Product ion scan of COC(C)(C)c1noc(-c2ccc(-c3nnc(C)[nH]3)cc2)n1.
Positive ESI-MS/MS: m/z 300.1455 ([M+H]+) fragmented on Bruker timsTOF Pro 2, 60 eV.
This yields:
> mass 159.079 intensity 100
> mass 90.034 intensity 99
> mass 117.045 intensity 69
> mass 158.072 intensity 67
> mass 118.052 intensity 57
> mass 103.054 intensity 17
> mass 130.065 intensity 17
> mass 77.039 intensity 17
> mass 104.049 intensity 15
> mass 69.009 intensity 12
